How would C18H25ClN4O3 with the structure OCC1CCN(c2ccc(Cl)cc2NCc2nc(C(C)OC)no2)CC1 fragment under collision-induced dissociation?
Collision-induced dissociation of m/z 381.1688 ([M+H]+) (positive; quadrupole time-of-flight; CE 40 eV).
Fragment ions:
dominant, > 30 %: 251.095; 253.111 | intermediate, 5–30 %: 97.065; 167.037; 207.068; 237.083
